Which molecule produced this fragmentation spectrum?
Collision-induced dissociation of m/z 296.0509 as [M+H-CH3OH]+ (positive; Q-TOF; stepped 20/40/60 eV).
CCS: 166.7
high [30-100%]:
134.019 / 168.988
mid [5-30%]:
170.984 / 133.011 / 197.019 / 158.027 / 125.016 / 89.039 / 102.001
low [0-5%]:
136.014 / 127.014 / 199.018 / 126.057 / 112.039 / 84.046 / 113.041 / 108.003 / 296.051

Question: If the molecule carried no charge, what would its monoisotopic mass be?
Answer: 327.0696
Question: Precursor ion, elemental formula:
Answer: C14H15ClNO2S+
Question: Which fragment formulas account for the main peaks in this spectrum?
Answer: 168.988 C8H6ClS+; 134.019 C8H6S+; 133.011 C8H5S+
Question: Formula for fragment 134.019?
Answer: C8H6S+
Question: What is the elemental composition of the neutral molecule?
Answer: C15H18ClNO3S
Question: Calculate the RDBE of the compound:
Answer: 7
Question: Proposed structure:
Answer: COC(=O)CCC(=O)N1CCSCC1c1ccc(Cl)cc1
Question: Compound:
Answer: methyl 4-[3-(4-chlorophenyl)thiomorpholin-4-yl]-4-oxobutanoate
